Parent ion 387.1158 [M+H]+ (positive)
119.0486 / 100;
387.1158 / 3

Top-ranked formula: C23H18N2O2S. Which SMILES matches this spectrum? Cc1ccc(C(=O)CSc2nccn(-c3cccc4ccccc34)c2=O)cc1. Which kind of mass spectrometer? Orbitrap ID-X. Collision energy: NCE 20.
